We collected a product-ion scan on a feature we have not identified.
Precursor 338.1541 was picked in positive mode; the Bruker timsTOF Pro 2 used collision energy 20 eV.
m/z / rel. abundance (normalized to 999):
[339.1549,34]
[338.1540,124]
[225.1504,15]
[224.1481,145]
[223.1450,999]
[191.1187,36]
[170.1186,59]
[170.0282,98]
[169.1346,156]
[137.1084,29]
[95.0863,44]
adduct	[M+H]+
precursor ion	C16H24N3O3S+
formula	C16H23N3O3S
smiles	COCC1(c2noc(CCn3c(C)csc3=O)n2)CCCCC1
